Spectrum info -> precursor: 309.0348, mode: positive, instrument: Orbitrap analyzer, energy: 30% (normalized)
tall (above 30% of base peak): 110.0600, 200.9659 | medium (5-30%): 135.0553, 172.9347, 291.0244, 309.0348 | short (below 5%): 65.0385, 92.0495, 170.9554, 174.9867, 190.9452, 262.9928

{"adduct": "[M+H]+", "formula": "C12H13BrN4O", "groups": "amide, pyridine, pyrazole, aryl bromide", "smiles": "CCn1ncc(Br)c1C(=O)NCc1ccccn1"}
